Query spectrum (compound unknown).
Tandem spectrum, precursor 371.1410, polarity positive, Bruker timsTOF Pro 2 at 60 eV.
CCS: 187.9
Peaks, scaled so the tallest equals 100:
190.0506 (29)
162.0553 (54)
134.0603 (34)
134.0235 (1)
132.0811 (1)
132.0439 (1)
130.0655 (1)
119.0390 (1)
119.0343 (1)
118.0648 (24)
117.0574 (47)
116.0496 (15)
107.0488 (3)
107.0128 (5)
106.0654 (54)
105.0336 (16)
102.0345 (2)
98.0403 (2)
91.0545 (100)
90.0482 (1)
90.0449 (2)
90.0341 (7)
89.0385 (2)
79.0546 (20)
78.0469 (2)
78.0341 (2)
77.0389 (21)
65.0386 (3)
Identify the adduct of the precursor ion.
[M+H]+
Identify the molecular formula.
C20H19FN2O4
Annotation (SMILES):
N1(c2cccc(C(=O)Nc3cc(F)ccc3OCC3CC3)c2)CCOC1=O
